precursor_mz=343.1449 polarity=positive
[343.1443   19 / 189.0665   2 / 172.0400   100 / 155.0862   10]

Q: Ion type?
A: [M+H]+
Q: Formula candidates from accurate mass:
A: C9H17F3N8O3 (+0.2 ppm), C22H18N2O2 (+2.3 ppm), C14H22N4O4S (+4.2 ppm), C11H20F2N4O6 (+7.4 ppm), C12H22N8S2 (-9.5 ppm); 66 CHNOPSFCl formulas within 10 ppm
Q: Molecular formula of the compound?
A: C22H18N2O2
Q: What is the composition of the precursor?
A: C22H19N2O2+
Q: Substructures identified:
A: amide; benzene ring
Q: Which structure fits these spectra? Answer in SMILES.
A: O=C(NCCc1cccc2ccccc12)c1ccc(-c2cnco2)cc1
Q: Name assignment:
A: N-[2-(naphthalen-1-yl)ethyl]-4-(1,3-oxazol-5-yl)benzamide
Q: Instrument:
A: Bruker timsTOF Pro 2
Q: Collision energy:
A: 20 eV
Q: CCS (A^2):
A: 183.3
